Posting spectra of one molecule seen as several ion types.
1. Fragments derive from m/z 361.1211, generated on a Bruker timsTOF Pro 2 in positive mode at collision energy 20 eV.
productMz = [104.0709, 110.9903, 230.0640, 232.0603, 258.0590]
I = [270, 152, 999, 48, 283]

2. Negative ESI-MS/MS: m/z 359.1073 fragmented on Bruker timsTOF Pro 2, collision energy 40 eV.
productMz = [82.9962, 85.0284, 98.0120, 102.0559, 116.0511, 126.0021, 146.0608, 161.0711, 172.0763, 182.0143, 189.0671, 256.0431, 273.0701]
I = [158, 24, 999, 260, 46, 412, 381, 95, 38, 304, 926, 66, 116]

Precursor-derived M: 360.1138 from 361.1211 as [M+H]+; 360.1146 from 359.1073 as [M-H]-.
- Formula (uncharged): C18H20N2O4S
- Which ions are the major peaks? from the [M-H]- precursor, 189.0671 C10H9N2O2-; 182.0143 C7H6N2O2S-; 146.0608 C9H8NO-; 126.0021 C5H4NOS-; 102.0559 C4H8NO2-
- Structure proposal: CC(CC(=O)O)NC(=O)C(Cc1ccccc1)NC(=O)c1cccs1
